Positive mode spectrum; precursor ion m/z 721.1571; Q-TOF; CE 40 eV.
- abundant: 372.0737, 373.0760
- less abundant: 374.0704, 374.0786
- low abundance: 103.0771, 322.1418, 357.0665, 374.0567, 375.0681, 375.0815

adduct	[2M+Na]+
neutral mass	349.0829
formula	C16H16ClN3O4
smiles	Cc1noc(COC2CN(C(=O)C3Cc4cc(Cl)ccc4O3)C2)n1
